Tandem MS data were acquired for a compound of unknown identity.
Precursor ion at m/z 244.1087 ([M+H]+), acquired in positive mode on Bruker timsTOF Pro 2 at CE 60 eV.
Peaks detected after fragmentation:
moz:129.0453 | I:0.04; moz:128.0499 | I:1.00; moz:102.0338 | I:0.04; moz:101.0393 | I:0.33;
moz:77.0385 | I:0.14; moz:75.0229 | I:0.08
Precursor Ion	C13H14N3O2+
Fragments	128.0499 C9H6N+; 77.0385 C6H5+
Diagnostic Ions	77.0385 = phenyl
Formula	C13H13N3O2
Groups	amide; benzene ring; pyridine
Smiles	CC(NC(=O)c1nccc2ccccc12)C(N)=O
